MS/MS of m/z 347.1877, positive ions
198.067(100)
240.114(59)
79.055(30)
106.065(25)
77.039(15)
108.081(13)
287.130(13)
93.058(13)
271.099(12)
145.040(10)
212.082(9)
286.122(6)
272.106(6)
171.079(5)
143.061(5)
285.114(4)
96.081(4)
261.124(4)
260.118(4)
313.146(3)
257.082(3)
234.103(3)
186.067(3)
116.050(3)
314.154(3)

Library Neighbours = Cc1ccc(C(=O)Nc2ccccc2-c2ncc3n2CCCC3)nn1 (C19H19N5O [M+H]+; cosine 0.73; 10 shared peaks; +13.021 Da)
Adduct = [M+H]+
Neutral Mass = 346.1794
Formula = C21H22N4O
Smiles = CCc1cccc(C(=O)Nc2ccccc2-c2ncc3n2CCCC3)n1
Name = 6-ethyl-N-(2-{5H,6H,7H,8H-imidazo[1,5-a]pyridin-3-yl}phenyl)pyridine-2-carboxamide
Instrument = Bruker timsTOF Pro 2
Collision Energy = 60 eV
Ccs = 184.0
